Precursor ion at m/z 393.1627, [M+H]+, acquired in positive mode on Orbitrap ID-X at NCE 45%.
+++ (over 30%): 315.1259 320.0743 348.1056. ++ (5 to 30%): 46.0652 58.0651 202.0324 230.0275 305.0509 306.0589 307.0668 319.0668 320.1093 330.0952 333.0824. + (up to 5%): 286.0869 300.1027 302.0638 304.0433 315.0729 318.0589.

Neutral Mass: 392.1558
Precursor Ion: C23H25N2O2S+
Fragments: 348.1056 C21H18NO2S+; 320.0743 C19H14NO2S+; 306.0589 C18H12NO2S+; 230.0275 C12H8NO2S+; 58.0651 C3H8N+
Neutral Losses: C2H7N (dimethylamine or ethylamine) to 348.1056
Diagnostic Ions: 58.0651 = dimethyliminium
Formula: C23H24N2O2S
Rdbe: 13
Groups: phenol; tertiary amine; benzene ring; pyridine; thiophene
Smiles: Cc1cc(O)c(-c2ccc(C(C)CN(C)C)cc2)c2c1[nH]c(=O)c1sccc12
